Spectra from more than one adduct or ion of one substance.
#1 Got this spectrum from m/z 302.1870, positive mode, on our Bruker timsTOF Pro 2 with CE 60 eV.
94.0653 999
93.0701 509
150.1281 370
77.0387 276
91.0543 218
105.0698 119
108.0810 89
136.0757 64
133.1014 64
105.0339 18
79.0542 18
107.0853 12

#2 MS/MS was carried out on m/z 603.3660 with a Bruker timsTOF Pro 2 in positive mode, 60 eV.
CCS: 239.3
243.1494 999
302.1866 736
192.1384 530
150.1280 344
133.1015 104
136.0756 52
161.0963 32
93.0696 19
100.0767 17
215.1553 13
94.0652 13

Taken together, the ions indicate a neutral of 301.1797 from 302.1870 as [M+H]+, 301.1794 from 603.3660 as [2M+H]+.
Identify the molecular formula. C17H23N3O2. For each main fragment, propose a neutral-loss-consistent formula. from the [M+H]+ precursor, 150.1281 C10H16N+; 136.0757 C8H10NO+; 133.1014 C10H13+; 108.0810 C7H10N+. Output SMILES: CC(=O)NC12CC3CC(C1)CC(c1nc(C4CC4)no1)(C3)C2. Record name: N-[3-(3-cyclopropyl-1,2,4-oxadiazol-5-yl)adamantan-1-yl]acetamide.
